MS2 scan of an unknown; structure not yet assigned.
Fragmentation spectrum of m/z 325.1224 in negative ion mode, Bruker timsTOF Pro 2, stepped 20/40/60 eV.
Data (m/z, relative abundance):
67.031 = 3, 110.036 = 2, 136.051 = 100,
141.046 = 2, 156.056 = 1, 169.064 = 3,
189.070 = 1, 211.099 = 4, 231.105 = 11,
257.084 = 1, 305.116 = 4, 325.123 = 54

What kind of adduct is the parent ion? [M-H]-. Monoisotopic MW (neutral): 326.1291. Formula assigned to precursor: C16H14FN6O-. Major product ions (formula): 305.116 C16H13N6O-, 231.105 C12H12FN4-, 211.099 C12H11N4-, 136.051 C6H6N3O-, 67.031 C3H3N2-. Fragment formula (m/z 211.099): C12H11N4-. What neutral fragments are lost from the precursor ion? FH (hydrogen fluoride) to 305.116. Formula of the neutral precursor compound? C16H15FN6O. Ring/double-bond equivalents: 12. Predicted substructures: amide, benzene ring, pyrazole, aryl fluoride. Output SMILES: O=C(c1cc[nH]n1)N1CCn2c(Cc3ccccc3F)nnc2C1.
